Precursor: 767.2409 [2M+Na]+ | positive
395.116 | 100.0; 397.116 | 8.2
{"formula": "C18H20N4O3S", "rdbe": "11", "instrument": "Bruker timsTOF Pro 2", "collision_energy": "60 eV", "ccs": "273.1"}
